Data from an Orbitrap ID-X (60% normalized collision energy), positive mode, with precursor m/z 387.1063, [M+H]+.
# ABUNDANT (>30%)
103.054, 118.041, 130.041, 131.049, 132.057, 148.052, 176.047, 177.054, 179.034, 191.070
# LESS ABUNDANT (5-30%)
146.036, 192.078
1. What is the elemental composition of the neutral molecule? C20H18O8
2. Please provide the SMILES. COc1cc(C2Oc3cc4oc(=O)ccc4cc3OC2CO)cc(OC)c1O
3. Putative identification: Moluccanin
